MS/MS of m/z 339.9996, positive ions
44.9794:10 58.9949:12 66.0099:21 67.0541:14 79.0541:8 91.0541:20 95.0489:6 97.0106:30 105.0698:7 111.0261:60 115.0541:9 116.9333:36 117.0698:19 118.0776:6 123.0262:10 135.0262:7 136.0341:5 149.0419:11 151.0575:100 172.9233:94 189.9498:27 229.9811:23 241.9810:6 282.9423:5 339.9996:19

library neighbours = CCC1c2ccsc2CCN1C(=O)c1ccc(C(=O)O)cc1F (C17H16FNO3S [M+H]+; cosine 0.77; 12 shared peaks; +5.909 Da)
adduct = [M+H]+
neutral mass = 338.9929
formula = C14H14BrNO2S
fragments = 172.9233 C5H2BrO2+, 151.0575 C9H11S+, 111.0261 C6H7S+
smiles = O=C(c1ccc(Br)o1)N(CCc1cccs1)C1CC1
instrument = Orbitrap ID-X, MSn scans merged into one pseudo-MS2
collision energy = stepped or merged NCE 15/20/40/60
